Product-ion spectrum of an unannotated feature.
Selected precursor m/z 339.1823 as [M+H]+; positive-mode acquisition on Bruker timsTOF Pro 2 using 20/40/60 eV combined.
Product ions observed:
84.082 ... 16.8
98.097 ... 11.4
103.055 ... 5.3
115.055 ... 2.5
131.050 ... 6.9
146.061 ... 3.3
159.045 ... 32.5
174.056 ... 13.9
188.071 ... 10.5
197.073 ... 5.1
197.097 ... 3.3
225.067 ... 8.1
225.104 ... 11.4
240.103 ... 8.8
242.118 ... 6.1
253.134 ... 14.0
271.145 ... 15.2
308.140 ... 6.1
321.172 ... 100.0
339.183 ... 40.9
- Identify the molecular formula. C19H22N4O2
- Translate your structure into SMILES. CN(C(=O)c1oc2ccccc2c1Cn1cccn1)C1(CN)CCC1
